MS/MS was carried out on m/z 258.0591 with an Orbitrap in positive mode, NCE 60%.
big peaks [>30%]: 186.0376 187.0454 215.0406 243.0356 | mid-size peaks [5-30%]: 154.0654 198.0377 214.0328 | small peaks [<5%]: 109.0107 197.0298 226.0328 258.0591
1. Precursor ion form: [M+H]+
2. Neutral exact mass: 257.0510
3. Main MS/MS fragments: 243.0356 C13H9NO2S+; 215.0406 C12H9NOS+; 214.0328 C12H8NOS+; 198.0377 C12H8NS+
4. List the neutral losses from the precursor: CH3 (a methyl radical) to 243.0356
5. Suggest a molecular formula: C14H11NO2S
6. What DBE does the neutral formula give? 10
7. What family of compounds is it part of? Benzenoids > Phenols > Methoxyphenols
8. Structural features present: phenol; methoxy; benzene ring; thiazole
9. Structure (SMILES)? COc1cc(-c2nc3ccccc3s2)ccc1O
